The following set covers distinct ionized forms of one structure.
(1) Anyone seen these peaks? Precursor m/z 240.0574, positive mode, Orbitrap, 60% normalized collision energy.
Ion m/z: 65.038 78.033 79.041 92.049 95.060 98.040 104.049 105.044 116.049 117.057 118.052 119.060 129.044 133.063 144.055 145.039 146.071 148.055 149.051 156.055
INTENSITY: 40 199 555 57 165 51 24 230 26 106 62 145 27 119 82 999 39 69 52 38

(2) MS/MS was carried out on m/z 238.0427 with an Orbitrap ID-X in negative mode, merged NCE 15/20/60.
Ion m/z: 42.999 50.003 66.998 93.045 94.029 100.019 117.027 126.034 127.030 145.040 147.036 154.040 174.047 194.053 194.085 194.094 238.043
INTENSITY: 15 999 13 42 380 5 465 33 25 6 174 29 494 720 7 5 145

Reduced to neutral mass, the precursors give 239.0501 from 240.0574 as [M+H]+, 239.0500 from 238.0427 as [M-H]-.
Q: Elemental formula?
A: C10H7F2N3O2
Q: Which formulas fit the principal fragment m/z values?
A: from the [M-H]- precursor, 194.053 C9H6F2N3-; 174.047 C9H5FN3-; 117.027 C4H3F2N2-
Q: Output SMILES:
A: O=C(O)c1cnn(-c2ccncc2)c1C(F)F
Q: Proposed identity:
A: 5-(difluoromethyl)-1-(pyridin-4-yl)-1H-pyrazole-4-carboxylic acid
